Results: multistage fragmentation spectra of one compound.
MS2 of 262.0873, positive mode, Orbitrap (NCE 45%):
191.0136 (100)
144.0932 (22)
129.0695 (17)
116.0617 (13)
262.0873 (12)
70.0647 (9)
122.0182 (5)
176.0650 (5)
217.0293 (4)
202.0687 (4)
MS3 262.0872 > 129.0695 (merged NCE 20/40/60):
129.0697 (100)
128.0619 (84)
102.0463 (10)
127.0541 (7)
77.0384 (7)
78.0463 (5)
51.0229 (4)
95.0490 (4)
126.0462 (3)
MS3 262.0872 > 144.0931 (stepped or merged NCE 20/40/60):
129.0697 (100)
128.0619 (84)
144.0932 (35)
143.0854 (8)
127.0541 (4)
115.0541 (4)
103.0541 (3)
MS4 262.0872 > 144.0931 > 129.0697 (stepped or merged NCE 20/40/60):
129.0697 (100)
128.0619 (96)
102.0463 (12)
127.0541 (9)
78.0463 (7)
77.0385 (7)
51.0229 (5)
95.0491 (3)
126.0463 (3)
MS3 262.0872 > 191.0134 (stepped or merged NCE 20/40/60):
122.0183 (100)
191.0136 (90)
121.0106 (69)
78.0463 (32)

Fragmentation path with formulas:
C12H15F3NS+ -(C2H6F3NS)-> C10H9+
C12H15F3NS+ -(CH3F3NS)-> C11H12+ -(CH3)-> C10H9+
C12H15F3NS+ -(C4H9N)-> C8H6F3S+
Question: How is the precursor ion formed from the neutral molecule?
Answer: [M+H]+
Question: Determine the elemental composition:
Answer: C12H14F3NS
Question: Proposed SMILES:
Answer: FC(F)(F)Sc1ccc(C2CCCNC2)cc1
